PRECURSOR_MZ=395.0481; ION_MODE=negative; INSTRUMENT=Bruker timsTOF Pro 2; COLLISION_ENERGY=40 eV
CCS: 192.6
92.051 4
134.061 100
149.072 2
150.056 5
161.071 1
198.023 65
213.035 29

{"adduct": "[M-H]-", "formula": "C17H17ClN2O5S", "groups": "carboxylic acid; amide; sulfonamide; benzene ring; aryl chloride", "smiles": "CC(=O)Nc1ccc(S(=O)(=O)NC(Cc2ccc(Cl)cc2)C(=O)O)cc1", "name": "3-(4-chlorophenyl)-2-(4-acetamidobenzenesulfonamido)propanoic acid"}
